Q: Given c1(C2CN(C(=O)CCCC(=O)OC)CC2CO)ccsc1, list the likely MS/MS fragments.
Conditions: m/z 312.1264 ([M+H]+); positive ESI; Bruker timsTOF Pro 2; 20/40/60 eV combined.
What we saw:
<peaks>
97.012 (rel. int. 106) "C5H5S+"
123.027 (rel. int. 95) "C7H7S+"
137.043 (rel. int. 79) "C8H9S+"
149.043 (rel. int. 124) "C9H9S+"
184.080 (rel. int. 91) "C9H14NOS+"
252.106 (rel. int. 492) "C13H18NO2S+"
280.101 (rel. int. 1000) "C14H18NO3S+"
312.127 (rel. int. 129) "C15H22NO4S+"
</peaks>
CCS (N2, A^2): 173.2
